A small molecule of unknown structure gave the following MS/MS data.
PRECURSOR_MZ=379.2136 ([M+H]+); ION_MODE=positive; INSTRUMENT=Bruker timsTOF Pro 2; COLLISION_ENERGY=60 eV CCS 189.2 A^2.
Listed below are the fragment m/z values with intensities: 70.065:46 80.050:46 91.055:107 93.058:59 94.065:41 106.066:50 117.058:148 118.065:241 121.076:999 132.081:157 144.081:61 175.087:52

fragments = 132.081 C9H10N+, 121.076 C7H9N2+, 118.065 C8H8N+
formula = C22H26N4O2
smiles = c1ccccc1N(C)C1CCN(C(=O)C2CC(=O)N(C)C2c2cccnc2)C1
